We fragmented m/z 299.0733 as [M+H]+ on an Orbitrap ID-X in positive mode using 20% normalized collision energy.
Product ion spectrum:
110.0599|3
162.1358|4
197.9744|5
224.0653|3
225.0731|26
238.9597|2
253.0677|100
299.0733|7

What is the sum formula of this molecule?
C17H14O3S
Q: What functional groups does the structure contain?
carboxylic acid, ketone, benzene ring
Structure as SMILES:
CC(C(=O)O)c1ccc2c(c1)CC(=O)c1ccccc1S2
Which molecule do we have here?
zaltoprofen
